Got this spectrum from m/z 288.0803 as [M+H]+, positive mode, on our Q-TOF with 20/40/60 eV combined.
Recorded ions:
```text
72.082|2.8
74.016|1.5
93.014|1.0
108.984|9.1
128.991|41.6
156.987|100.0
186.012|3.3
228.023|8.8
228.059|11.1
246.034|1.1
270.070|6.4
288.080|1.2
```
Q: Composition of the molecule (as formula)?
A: C13H15ClFNO3
Q: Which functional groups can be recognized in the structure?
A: carboxylic acid; amide; benzene ring; aryl fluoride; aryl chloride
Q: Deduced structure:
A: O=C(c1ccc(Cl)c(F)c1)N(CCC(=O)O)C(C)C
